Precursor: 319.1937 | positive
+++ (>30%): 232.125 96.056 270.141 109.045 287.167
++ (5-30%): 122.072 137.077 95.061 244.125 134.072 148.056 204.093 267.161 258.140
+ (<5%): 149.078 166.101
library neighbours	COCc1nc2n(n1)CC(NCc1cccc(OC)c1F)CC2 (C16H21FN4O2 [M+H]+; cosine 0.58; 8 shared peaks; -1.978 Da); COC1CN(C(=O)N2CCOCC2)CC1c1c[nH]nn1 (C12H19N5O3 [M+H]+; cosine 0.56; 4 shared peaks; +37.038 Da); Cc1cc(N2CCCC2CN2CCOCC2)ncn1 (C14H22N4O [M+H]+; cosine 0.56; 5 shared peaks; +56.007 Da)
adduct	[M+H]+
formula	C17H23FN4O
smiles	C1(NCC(C)c2ccc(F)cc2)CCc2nc(COC)nn2C1
instrument	Bruker timsTOF Pro 2
collision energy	40 eV
ccs	168.2
